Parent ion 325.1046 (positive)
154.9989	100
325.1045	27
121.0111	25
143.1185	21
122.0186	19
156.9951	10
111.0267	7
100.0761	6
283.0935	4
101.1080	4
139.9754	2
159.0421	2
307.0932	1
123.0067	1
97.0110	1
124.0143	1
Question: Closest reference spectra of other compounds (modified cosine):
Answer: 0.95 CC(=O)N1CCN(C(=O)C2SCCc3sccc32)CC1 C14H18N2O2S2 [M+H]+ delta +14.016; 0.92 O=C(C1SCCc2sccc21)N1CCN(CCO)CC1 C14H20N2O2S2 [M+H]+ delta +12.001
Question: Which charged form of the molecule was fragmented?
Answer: [M+H]+
Question: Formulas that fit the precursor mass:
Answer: C15H20N2O2S2 (+2.2 ppm), C13H25O3PS2 (-2.9 ppm), C11H17F5O5 (-7.1 ppm), C13H11F3N6O (+8.3 ppm); 71 CHNOPSFCl formulas within 10 ppm
Question: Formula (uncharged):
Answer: C15H20N2O2S2
Question: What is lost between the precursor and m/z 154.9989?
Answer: C8H14N2O2
Question: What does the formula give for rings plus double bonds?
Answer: 7
Question: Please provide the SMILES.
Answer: O=C(C)N1CCCN(C(=O)C2SCCc3sccc32)CC1
Question: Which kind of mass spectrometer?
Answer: Bruker timsTOF Pro 2
Question: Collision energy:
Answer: 20/40/60 eV combined
Question: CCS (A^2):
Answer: 167.2
